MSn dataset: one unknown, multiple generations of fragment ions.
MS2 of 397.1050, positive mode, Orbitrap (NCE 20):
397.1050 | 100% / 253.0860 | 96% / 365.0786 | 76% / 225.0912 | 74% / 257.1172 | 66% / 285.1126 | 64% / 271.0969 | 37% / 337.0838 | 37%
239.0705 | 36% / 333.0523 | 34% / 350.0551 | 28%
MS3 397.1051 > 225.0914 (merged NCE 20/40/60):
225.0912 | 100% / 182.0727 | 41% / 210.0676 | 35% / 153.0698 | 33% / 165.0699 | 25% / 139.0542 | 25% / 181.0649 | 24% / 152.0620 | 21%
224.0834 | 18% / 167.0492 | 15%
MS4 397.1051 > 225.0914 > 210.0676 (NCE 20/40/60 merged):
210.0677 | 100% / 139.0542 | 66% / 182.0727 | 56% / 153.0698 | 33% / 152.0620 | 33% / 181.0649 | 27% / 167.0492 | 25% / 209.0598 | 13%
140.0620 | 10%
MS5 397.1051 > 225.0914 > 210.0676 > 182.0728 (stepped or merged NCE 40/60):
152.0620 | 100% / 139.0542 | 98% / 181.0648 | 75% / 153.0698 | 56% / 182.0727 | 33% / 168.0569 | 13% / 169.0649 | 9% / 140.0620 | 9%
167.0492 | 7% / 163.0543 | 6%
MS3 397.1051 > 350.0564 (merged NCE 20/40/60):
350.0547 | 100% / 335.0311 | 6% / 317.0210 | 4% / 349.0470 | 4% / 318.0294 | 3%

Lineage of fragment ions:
C18H22O8P+ -(C2H7O)-> C16H15O7P+
What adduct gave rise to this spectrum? [M+H]+
Chemical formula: C18H21O8P
What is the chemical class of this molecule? Phenylpropanoids and polyketides / Stilbenes
Proposed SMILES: COc1ccc(C=Cc2cc(OC)c(OC)c(OC)c2)cc1OP(=O)(O)O
What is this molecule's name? Fosbretabulin
